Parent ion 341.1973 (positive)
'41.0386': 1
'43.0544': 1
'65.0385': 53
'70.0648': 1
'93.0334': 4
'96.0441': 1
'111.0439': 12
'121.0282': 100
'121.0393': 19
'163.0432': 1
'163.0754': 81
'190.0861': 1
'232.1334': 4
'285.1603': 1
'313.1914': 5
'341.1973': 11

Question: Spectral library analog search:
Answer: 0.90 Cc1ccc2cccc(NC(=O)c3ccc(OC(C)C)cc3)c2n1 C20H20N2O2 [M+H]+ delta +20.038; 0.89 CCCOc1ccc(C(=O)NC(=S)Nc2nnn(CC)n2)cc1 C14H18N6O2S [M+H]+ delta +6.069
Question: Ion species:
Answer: [M+H]+
Question: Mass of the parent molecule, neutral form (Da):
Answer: 340.1899
Question: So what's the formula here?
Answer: C19H24N4O2
Question: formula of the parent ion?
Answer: C19H25N4O2+
Question: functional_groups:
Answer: amide, benzene ring, pyrrolidine
Question: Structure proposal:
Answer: CC(C)Oc1ccc(C(=O)N2CCC(n3cc(C4CC4)nn3)C2)cc1
Question: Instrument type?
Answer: Orbitrap ID-X, MSn scans merged into one pseudo-MS2
Question: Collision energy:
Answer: NCE 15/20/40/60 merged
